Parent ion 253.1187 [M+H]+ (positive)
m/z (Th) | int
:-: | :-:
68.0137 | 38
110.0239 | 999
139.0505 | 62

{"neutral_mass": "252.1110", "formula": "C12H16N2O4", "groups": "carboxylic acid, amide", "smiles": "Cc1ocnc1C(=O)N(CCC(=O)O)CC1CC1", "instrument": "Bruker timsTOF Pro 2", "collision_energy": "40 eV", "ccs": "153.6"}
